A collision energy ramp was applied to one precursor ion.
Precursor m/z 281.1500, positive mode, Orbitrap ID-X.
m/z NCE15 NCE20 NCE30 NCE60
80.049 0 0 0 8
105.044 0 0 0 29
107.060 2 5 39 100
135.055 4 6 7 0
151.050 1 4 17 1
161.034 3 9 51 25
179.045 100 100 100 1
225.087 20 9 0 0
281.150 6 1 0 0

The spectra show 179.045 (C8H7N2O3+) as the strongest signal at low energy, with 107.060 (C6H7N2+) taking its place at high energy.
Adduct	[M+H]+
Formula	C14H20N2O4
Smiles	CCOC(=O)C(NC(=O)OC(C)(C)C)c1ccncc1
